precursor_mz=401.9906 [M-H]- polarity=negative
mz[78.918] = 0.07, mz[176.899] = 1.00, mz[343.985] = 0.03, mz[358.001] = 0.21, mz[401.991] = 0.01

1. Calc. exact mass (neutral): 402.9990
2. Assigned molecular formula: C17H14BrN3O2S
3. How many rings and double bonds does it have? 12
4. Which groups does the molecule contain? carboxylic acid, thioether, benzene ring, aryl bromide
5. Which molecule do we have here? Lesinurad
6. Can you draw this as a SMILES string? O=C(O)CSc1nnc(Br)n1-c1ccc(C2CC2)c2ccccc12
7. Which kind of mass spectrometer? Orbitrap ID-X
8. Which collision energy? NCE 15%
